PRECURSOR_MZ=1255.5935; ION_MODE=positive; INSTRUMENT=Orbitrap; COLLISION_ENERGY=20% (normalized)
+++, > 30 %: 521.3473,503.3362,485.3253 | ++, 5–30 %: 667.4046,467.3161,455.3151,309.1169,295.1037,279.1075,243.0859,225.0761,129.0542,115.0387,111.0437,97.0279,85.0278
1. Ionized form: [M+H]+
2. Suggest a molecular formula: C58H94O29
3. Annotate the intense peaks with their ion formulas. 309.1169 C12H21O9+, 279.1075 C11H19O8+, 97.0279 C5H5O2+
4. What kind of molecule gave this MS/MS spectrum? Prenol lipids
5. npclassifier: Terpenoids > Triterpenoids > Oleanane triterpenoids
6. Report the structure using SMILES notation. OC1C(CO)OC(OCC2OC(OC3C(O)CC4(C)C(CCC5(C)C4CC=C4C6CC(C)(C)CCC6(C(=O)OC6OCC(O)C(O)C6OC6OC(C)C(OC7OCC(O)C(O)C7O)C(O)C6O)C(O)CC45C)C3(CO)CO)C(O)C(O)C2O)C(O)C1O
7. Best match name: Deapi-platycodin D3
8. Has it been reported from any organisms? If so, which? Platycodon grandiflorus
